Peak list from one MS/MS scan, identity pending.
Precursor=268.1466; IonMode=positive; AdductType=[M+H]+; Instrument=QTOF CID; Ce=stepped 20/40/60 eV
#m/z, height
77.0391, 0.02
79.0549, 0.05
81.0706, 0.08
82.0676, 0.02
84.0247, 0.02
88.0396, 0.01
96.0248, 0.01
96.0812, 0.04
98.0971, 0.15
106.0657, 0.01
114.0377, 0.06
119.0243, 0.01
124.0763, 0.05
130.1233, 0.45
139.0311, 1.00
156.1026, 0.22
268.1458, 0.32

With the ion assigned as [M+H]+, the free molecule has mass 268.1466 - 1.0073 = 267.1393.
Elemental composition C13H18FN3O2 (+3.8 ppm, RDBE 6), picked from 11 formulas within 10 ppm.
Taking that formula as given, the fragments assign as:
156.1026 C8H14NO2+, loss of C5H5FN2
139.0311 C6H4FN2O+, loss of C7H15NO
130.1233 C7H16NO+, loss of C6H3FN2O
98.0971 C6H12N+, loss of C7H7FN2O2
96.0812 C6H10N+, loss of C7H9FN2O2
81.0706 C6H9+, loss of C7H10FN3O2
Rough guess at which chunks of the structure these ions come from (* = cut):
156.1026 *C(=O)N1CCC(COC)CC1
139.0311 *C(=O)Nc1ccncc1F
130.1233 *N1CCC(COC)CC1
98.0971 *CC1CCN(*)CC1
The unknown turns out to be N-(3-fluoropyridin-4-yl)-4-(methoxymethyl)piperidine-1-carboxamide; its formula is C13H18FN3O2 and its SMILES is COCC1CCN(C(=O)Nc2ccncc2F)CC1.
